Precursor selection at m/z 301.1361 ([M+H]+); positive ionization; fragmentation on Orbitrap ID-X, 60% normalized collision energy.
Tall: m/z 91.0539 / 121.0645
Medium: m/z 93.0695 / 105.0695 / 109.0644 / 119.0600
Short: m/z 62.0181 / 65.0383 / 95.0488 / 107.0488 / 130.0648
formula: C17H20N2OS
diagnostic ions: 91.0539 = benzyl/tropylium
name: Thiourea, 1-(2-methoxybenzyl)-3-phenethyl-
smiles: O(C)c1ccccc1CNC(=S)NCCc1ccccc1
